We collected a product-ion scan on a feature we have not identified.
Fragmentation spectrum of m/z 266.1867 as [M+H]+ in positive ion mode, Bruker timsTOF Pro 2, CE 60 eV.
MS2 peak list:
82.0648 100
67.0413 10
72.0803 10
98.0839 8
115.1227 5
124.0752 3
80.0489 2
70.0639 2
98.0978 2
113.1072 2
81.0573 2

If [M+H]+ is correct, the neutral compound is 266.1867 - 1.0073 = 265.1794 Da.
For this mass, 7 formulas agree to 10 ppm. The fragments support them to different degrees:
C7H23N9S -1.1 ppm, 96%
C14H23N3O2 +1.5 ppm, 100%
C9H24ClN7 +4.7 ppm, 19%
C7H20FN9O +7.3 ppm, 96%
Fragment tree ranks C14H23N3O2 first (+1.5 ppm, RDBE 5).
Proposed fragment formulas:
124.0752 C7H10NO+, loss of C7H14N2O
115.1227 C6H15N2+, loss of C8H9NO2
98.0839 C5H10N2+, loss of C9H14NO2
82.0648 C5H8N+, loss of C9H16N2O2
72.0803 C4H10N+, loss of C10H14N2O2
67.0413 C4H5N+, loss of C10H19N2O2
Interpreted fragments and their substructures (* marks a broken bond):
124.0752 *C(C)c1c(C)noc1C
115.1227 *N1CCN(C)CC1C
82.0648 *CN(C)CC(*)C
Output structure Cc1noc(C)c1C(C)C(=O)N1CCN(C)CC1C, formula C14H23N3O2.
